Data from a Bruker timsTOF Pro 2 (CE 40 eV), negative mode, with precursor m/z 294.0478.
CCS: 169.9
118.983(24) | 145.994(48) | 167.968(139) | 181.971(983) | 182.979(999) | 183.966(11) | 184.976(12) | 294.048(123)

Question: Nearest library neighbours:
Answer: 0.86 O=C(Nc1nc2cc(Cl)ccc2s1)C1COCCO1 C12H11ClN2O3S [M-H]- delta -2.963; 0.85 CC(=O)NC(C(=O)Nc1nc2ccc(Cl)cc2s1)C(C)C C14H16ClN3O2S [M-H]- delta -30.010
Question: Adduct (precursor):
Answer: [M-H]-
Question: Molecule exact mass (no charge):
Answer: 295.0546
Question: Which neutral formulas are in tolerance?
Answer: C6H13F4N5S2 (+0.8 ppm), C13H14ClN3OS (+1.6 ppm), C16H7F2N3O (-2.2 ppm), C7H15F2NO7S (+4.6 ppm), C10H9F4N3O3 (-9.9 ppm); 54 CHNOPSFCl formulas within 10 ppm
Question: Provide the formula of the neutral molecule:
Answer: C13H14ClN3OS
Question: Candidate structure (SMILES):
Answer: O=C1CCCC(CNc2nc3cc(Cl)ccc3s2)N1
